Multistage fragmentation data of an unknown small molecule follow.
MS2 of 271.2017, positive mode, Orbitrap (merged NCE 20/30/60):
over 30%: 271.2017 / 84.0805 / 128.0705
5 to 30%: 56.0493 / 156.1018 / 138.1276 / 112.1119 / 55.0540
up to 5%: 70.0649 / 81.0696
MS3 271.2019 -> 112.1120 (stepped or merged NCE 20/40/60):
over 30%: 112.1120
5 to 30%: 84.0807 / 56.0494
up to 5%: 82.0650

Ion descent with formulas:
C14H27N2O3+ -(C7H13NO3)-> C7H14N+
ADDUCT	[M+H]+
FORMULA	C14H26N2O3
SMILES	CCOC(=O)N1CCC(NCC2CCCC2O)CC1
